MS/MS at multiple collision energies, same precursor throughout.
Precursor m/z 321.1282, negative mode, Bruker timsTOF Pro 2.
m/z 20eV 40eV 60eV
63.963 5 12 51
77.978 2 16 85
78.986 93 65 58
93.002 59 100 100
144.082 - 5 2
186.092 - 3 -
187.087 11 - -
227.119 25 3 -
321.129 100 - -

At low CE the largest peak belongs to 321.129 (C16H21N2O3S-); by high CE, 93.002 (C2H5O2S-) is largest.
In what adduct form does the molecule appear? [M-H]-. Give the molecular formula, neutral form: C16H22N2O3S. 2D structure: CC(C)(CS(C)(=O)=O)NC(=O)c1ccc(C(C)(C)C#N)cc1. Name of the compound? 4-(1-cyano-1-methylethyl)-N-(1-methanesulfonyl-2-methylpropan-2-yl)benzamide.
